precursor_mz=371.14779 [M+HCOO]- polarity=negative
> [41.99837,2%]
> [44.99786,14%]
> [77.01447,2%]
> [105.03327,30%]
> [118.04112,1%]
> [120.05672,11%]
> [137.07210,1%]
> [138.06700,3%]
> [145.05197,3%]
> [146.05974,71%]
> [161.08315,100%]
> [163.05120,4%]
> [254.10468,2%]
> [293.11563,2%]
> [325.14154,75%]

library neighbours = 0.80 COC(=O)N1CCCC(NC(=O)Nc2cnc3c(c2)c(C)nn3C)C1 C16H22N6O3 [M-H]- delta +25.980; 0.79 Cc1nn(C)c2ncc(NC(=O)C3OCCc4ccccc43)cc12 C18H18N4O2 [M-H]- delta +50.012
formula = C16H18N6O2
smiles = COc1ncccc1CNC(=O)Nc1cnc2c(c1)c(C)nn2C
instrument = Orbitrap ID-X, MSn scans merged into one pseudo-MS2
collision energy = stepped or merged NCE 15/20/40/60
